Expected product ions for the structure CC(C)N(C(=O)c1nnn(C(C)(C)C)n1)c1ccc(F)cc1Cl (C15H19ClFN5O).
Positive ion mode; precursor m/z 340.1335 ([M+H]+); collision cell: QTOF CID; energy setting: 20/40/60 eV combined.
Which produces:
<pre>
(116.991 8)
(122.041 9)
(134.029 5)
(141.986 24) C6H2ClFN+
(144.002 29) C6H4ClFN+
(151.043 10)
(151.054 5)
(156.002 5) C7H4ClFN+
(168.997 50)
(171.996 22) C7H4ClFNO+
(179.050 19)
(185.004 17)
(186.048 13) C9H10ClFN+
(196.992 47)
(214.019 30)
(214.044 9) C10H10ClFNO+
(221.095 8)
(242.024 40) C8H6ClFN5O+
(256.065 22)
(284.071 100) C11H12ClFN5O+
</pre>
CCS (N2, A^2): 267.7
